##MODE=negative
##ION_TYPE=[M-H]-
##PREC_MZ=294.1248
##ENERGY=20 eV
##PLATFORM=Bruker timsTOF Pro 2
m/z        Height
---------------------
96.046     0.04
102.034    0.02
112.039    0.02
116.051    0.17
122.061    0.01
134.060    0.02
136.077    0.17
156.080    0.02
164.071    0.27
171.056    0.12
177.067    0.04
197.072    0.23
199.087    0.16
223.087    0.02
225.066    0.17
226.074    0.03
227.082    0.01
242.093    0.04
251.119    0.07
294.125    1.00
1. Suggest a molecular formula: C17H17N3O2
2. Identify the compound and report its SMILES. CC#CCNC(=O)C1CCC(=O)N1Cc1cccc(C#N)c1
